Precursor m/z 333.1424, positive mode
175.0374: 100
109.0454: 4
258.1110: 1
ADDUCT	[M+H]+
NEUTRAL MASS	332.1348
CANDIDATE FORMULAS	C15H19F3N2O3 (+1.0 ppm), C18H21FN2OS (-2.2 ppm), C17H26ClFOS (-7.7 ppm); 62 CHNOPSFCl formulas within 10 ppm
FORMULA	C15H19F3N2O3
SMILES	FC(F)(F)Oc1ccc(CN2CCC(C)(NCC(=O)O)C2)cc1
INSTRUMENT	Bruker timsTOF Pro 2
COLLISION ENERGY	40 eV
CCS	171.9
